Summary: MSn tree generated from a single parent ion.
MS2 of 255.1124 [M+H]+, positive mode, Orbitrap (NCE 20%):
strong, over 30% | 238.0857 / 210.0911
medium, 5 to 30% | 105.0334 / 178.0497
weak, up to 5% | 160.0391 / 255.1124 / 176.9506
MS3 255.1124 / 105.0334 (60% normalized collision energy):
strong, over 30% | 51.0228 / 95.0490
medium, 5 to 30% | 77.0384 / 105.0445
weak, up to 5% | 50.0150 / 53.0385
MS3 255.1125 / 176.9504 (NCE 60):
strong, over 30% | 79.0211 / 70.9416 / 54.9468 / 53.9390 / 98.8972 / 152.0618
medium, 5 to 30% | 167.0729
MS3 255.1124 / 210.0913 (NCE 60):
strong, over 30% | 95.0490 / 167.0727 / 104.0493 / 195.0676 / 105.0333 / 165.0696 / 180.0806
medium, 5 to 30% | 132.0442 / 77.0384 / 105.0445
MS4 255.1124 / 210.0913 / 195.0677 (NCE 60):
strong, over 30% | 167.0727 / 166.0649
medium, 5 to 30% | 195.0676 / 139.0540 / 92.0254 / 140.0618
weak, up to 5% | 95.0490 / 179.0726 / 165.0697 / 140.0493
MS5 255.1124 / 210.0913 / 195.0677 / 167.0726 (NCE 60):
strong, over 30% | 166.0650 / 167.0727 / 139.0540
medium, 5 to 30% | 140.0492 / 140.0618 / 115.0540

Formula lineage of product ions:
C15H15N2O2+, minus C8H10N2O gives C7H5O+
C15H15N2O2+, minus CH3NO gives C14H12NO+, minus CH3 gives C13H9NO+, minus CO gives C12H9N+
{"formula": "C15H14N2O2", "smiles": "NC(=O)Cc1cccc(C(=O)c2ccccc2)c1N", "name": "Nepafenac"}
